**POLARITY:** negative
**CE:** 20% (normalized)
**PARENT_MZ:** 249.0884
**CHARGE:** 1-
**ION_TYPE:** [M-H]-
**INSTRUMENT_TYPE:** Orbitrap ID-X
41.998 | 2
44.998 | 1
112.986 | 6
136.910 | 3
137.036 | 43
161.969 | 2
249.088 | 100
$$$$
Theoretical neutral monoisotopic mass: 250.0954. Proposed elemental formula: C12H14N2O4. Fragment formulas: 137.036 C6H5N2O2-. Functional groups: carboxylic acid; amide; pyridine. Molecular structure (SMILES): O=C(NCC1(C(=O)O)CCC1)c1cc[nH]c(=O)c1.
